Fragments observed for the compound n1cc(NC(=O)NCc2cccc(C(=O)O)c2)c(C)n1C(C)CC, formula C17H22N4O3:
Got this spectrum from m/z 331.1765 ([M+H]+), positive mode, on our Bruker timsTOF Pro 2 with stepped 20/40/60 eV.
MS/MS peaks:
77.0391: 5; 79.0546: 3; 81.0453: 9; 89.0392: 5; 91.0549: 3; 96.0564: 4; 98.0720: 7; 106.0659: 5; 107.0499: 3; 119.0500: 3; 124.0514: 51; 134.0610: 10; 135.0454: 40; 160.0406: 18; 180.1142: 21; 240.0774: 3; 257.1042: 98; 275.1141: 58; 313.1664: 12; 331.1773: 100
CCS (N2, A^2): 182.6
